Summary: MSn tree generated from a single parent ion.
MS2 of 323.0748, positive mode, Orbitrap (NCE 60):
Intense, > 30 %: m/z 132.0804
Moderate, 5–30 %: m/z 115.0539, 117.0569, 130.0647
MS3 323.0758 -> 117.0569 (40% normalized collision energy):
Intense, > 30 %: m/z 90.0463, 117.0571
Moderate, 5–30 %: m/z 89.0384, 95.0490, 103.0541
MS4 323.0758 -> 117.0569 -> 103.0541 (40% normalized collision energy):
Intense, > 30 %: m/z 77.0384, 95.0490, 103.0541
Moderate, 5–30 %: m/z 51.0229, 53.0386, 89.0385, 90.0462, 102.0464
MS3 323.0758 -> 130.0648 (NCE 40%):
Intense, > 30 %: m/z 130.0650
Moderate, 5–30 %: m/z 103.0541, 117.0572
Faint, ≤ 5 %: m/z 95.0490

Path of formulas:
C16H14ClF2N2O+ -(C8H7ClF2NO)-> C8H7N+ -(N)-> C8H7+
C16H14ClF2N2O+ -(C7H6ClF2NO)-> C9H8N+
adduct	[M+H]+
formula	C16H13ClF2N2O
smiles	O=C(NC1CCc2ncccc2C1)c1cc(F)c(Cl)cc1F
